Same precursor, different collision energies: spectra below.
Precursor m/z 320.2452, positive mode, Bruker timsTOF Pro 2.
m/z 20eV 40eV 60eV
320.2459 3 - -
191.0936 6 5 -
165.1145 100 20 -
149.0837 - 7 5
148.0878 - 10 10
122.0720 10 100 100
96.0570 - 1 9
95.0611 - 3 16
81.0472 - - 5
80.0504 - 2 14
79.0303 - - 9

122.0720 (C6H8N3+) becomes the base peak at high energy, while 165.1145 (C8H13N4+) holds that role at low energy.
Adduct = [M+H]+
Fragments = 165.1145 C8H13N4+; 148.0878 C8H10N3+; 122.0720 C6H8N3+; 95.0611 C5H7N2+; 80.0504 C5H6N+
Formula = C17H29N5O
Smiles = CC(C)C(CNC(=O)N1CCN(c2ncccn2)CC1)C(C)C
